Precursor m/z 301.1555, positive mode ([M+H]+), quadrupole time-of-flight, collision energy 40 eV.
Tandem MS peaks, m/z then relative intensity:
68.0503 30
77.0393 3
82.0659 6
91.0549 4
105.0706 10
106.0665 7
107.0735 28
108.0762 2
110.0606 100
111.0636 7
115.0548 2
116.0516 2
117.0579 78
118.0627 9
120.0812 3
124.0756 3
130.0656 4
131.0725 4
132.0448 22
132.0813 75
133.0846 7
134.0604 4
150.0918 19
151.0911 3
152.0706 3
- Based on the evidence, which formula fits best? C17H20N2O3
- Proposed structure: Cc1noc(C)c1CCC(=O)N1CCOCc2ccccc21
- What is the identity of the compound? 3-(3,5-dimethyl-1,2-oxazol-4-yl)-1-(1,2,3,5-tetrahydro-4,1-benzoxazepin-1-yl)propan-1-one
